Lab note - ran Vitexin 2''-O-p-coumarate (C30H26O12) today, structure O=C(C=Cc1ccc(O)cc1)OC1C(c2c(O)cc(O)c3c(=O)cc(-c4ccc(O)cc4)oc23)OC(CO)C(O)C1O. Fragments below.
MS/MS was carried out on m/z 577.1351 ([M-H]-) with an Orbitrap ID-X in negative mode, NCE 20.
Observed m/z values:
[293.046, 16] C17H9O5-; [311.056, 3] C17H11O6-; [413.088, 100] C21H17O9-; [431.098, 62] C21H19O10-
